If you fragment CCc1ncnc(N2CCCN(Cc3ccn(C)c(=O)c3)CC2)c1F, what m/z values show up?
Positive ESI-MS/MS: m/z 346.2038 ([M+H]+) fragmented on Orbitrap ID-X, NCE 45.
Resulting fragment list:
High [>30%]: 182.109 [C9H13FN3+]
Mid [5-30%]: 154.077 [C7H9FN3+]	179.118 [C10H15N2O+]	162.103 [C9H12N3+]	326.198 [C18H24N5O+]	346.204 [C18H25FN5O+]	168.093 [C8H11FN3+]	177.102 [C10H13N2O+]
